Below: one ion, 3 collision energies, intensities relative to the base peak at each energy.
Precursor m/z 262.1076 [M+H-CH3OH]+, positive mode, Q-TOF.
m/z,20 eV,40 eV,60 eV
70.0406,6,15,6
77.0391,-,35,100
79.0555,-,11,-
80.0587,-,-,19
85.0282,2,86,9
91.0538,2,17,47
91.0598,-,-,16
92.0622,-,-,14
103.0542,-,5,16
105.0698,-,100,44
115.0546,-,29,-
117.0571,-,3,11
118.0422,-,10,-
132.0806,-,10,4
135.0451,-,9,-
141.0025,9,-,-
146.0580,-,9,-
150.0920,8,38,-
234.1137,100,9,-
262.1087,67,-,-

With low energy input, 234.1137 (C13H16NO3+) is the prominent product ion; with high energy input, 77.0391 (C6H5+) is.
Assigned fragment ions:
234.1137 C13H16NO3+; 150.0920 C9H12NO+; 132.0806 C9H10N+; 118.0422 C8H6O+; 117.0571 C8H7N+; 115.0546 C9H7+; 105.0698 C8H9+; 103.0542 C8H7+
Write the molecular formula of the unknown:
C15H19NO5
Name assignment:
2-{4-[(2R)-2-methoxy-2-phenylacetyl]morpholin-2-yl}acetic acid
SMILES:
COC(C(=O)N1CCOC(CC(=O)O)C1)c1ccccc1
